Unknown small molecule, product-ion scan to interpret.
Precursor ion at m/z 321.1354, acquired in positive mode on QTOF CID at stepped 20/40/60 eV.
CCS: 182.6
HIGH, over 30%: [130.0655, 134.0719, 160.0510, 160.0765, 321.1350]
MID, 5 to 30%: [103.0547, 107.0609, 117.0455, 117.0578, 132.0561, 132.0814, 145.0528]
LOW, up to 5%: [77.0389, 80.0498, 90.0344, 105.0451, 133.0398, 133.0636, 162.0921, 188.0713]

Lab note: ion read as [M+H]+, so M = 321.1354 - 1.0073 = 320.1281 Da.
A 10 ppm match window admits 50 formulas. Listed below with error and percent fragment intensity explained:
C15H17FN4O3 -1.1 ppm, 100%
C18H16N4O2 +2.5 ppm, 100%
C11H13FN10O +7.3 ppm, 99%
C15H20N4O2S -8.0 ppm, 100%
Parsimony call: C18H16N4O2 (+2.5 ppm, RDBE 13) beats C15H17FN4O3, which covers the fragments equally but needs more heteroatom kinds.
Assigned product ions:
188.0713 C11H10NO2+, loss of C7H7N3
160.0765 C10H10NO+, loss of C8H7N3O
160.0510 C8H6N3O+, loss of C10H11NO
134.0719 C7H8N3+, loss of C11H9NO2
132.0814 C9H10N+, loss of C9H7N3O2
132.0561 C7H6N3+, loss of C11H11NO2
130.0655 C9H8N+, loss of C9H9N3O2; indolylmethyl (quinolinium)
117.0578 C8H7N+, loss of C10H10N3O2
117.0455 C7H5N2+, loss of C11H12N2O2
Which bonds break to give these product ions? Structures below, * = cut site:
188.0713 *C(=O)Cc1c[nH]c2cccc(OC)c12
160.0765 *Cc1c[nH]c2cccc(OC)c12
160.0510 *C(=O)Nc1cccc2cn[nH]c12
134.0719 *Nc1cccc2cn[nH]c12
Solution: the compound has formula C18H16N4O2 and SMILES COc1cccc2[nH]cc(CC(=O)Nc3cccc4cn[nH]c34)c12.
